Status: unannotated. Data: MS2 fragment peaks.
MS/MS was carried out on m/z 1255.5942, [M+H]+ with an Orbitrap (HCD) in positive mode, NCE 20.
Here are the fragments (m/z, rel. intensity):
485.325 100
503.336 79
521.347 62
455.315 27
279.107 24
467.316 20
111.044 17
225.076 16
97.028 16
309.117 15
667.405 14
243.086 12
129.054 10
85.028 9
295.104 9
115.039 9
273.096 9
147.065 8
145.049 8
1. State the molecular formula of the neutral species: C58H94O29
2. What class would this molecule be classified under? Prenol lipids
3. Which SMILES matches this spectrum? CC1OC(OC2C(OC(=O)C34CCC(C)(C)CC3C3=CCC5C6(C)CC(O)C(OC7OC(COC8OC(CO)C(O)C(O)C8O)C(O)C(O)C7O)C(CO)(CO)C6CCC5(C)C3(C)CC4O)OCC(O)C2O)C(O)C(O)C1OC1OCC(O)C(O)C1O
4. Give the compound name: Deapi-platycodin D3
